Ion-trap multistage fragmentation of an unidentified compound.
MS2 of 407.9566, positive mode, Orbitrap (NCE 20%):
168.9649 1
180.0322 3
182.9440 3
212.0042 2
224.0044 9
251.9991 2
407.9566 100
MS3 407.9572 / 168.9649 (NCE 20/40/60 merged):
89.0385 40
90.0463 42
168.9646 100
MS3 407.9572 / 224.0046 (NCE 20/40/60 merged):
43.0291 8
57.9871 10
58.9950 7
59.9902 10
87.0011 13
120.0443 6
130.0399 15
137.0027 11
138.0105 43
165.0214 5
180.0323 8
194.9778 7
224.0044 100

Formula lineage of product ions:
C16H12BrClN3OS+, minus C9H6ClN3OS gives C7H6Br+
C16H12BrClN3OS+, minus C7H5BrO gives C9H7ClN3S+
Anyone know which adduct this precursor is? [M+H]+
From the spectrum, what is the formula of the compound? C16H11BrClN3OS
Suggested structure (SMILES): O=C(CSc1n[nH]c(-c2ccccc2Cl)n1)c1ccc(Br)cc1
What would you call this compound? 1-(4-bromophenyl)-2-{[3-(2-chlorophenyl)-1H-1,2,4-triazol-5-yl]sulfanyl}ethanone
